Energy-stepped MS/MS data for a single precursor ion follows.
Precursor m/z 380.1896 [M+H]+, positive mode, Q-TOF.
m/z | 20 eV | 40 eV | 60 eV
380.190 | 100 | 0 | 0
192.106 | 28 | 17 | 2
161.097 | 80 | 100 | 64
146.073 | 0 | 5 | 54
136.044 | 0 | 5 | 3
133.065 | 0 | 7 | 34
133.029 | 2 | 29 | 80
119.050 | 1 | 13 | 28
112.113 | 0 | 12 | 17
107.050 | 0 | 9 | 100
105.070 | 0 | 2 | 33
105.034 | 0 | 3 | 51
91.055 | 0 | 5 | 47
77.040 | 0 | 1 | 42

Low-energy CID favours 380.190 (C20H30NO4S+), whereas high-energy CID favours 107.050 (C7H7O+).
{"fragments": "192.106 C8H18NO2S+; 161.097 C11H13O+; 146.073 C10H10O+; 133.065 C9H9O+; 133.029 C8H5O2+; 119.050 C8H7O+; 112.113 C7H14N+; 107.050 C7H7O+", "formula": "C20H29NO4S", "smiles": "C(=O)(C1CC(C)(C)Oc2ccccc21)N(CCCC)C1CCS(=O)(=O)C1"}
